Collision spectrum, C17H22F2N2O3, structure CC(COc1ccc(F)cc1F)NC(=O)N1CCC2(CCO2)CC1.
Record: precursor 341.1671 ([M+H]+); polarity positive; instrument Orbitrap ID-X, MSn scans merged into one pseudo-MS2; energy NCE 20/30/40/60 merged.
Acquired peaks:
|peak_mz|RelativeIntensity|
|---:|---:|
|91.0541|100|
|65.0385|41|
|136.0756|38|
|154.0861|38|
|124.0757|26|
|95.0491|12|
|93.0698|12|
|51.0229|11|
|77.0385|11|
|126.0548|9|
|55.0542|9|
|81.0698|8|
